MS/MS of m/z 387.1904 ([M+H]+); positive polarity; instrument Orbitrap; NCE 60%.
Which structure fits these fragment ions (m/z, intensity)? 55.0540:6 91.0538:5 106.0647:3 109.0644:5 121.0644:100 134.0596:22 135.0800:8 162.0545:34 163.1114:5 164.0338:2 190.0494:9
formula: C21H26N2O5
groups: lactam; phenol; alcohol; methoxy; secondary amine; benzene ring
smiles: COc1ccc(CC(C)(C)NCC(O)c2cc(O)cc3c2OCC(=O)N3)cc1
name: Olodaterol
